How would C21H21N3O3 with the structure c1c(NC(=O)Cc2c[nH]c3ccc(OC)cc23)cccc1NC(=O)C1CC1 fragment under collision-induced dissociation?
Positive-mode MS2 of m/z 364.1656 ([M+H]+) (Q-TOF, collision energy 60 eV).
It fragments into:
{"peak_mz": [89.0386,90.0468,92.0497,109.0764,117.0577,130.0654,133.0652,135.0558,145.0527,147.0644,160.0762], "int": [3,4,5,18,52,3,5,3,97,2,100]}
